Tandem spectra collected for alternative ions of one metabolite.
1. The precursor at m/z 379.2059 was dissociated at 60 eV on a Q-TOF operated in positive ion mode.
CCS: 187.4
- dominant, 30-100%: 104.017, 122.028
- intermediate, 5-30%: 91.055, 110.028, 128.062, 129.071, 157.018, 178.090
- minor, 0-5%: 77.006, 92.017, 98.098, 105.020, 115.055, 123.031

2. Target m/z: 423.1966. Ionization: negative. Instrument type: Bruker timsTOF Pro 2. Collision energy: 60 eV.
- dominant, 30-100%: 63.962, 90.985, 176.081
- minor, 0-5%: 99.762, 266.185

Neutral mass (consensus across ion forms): 378.1986 from 379.2059 as [M+H]+; 378.1984 from 423.1966 as [M+HCOO]-
Composition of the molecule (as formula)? C20H30N2O3S. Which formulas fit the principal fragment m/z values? from the [M+HCOO]- precursor, 90.985 C2H3O2S-, 63.962 O2S-. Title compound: 7,7-dimethyl-1,1-dioxo-N-[(2-phenylcyclopentyl)methyl]-1lambda6,4-thiazepane-4-carboxamide. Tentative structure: C1CC(C)(C)S(=O)(=O)CCN1C(=O)NCC1CCCC1c1ccccc1.
